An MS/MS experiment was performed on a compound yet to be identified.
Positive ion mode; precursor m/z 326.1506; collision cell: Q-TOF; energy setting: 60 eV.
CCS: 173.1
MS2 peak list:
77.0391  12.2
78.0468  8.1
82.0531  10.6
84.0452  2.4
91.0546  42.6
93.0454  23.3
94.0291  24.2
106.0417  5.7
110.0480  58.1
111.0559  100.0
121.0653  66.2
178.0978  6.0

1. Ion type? [M+H]+
2. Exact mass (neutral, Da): 325.1426
3. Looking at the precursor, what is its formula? C18H20N3O3+
4. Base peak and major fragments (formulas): 121.0653 C8H9O+, 111.0559 C5H7N2O+, 110.0480 C5H6N2O+, 94.0291 C5H4NO+, 91.0546 C7H7+
5. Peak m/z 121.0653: C8H9O+
6. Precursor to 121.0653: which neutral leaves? C10H11N3O2
7. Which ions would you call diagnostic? 91.0546 = benzyl/tropylium; 77.0391 = phenyl
8. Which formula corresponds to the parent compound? C18H19N3O3
9. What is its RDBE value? 11
10. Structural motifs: amide, methoxy, nitrile, benzene ring, pyridine
11. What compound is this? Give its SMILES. COc1cccc(CC(=O)Nc2ncccc2OCCCC#N)c1
12. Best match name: N-[3-(3-cyanopropoxy)pyridin-2-yl]-2-(3-methoxyphenyl)acetamide
